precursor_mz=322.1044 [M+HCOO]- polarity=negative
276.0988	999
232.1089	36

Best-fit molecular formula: C13H15N3O4
Report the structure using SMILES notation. C(C)(=O)NC1CCN(C(=O)c2ccc(C(=O)O)nc2)C1
Which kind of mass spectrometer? Orbitrap ID-X
Which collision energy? 15% (normalized)
